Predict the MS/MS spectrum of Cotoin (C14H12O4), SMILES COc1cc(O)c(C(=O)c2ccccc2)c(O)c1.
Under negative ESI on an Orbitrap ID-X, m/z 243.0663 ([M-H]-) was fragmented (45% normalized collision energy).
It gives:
65.0027 30%; 89.0026 8% C6HO-; 91.0183 7% C6H3O-; 94.0054 3% C5H2O2-; 97.0289 29% C5H5O2-; 121.0288 17% C7H5O2-; 122.0002 3% C6H2O3-; 145.0287 32%; 149.9950 13% C7H2O4-; 165.0185 75% C8H5O4-; 199.0391 7% C12H7O3-; 200.0470 32% C12H8O3-; 227.0341 100% C13H7O4-; 228.0418 11% C13H8O4-; 243.0653 12% C14H11O4-
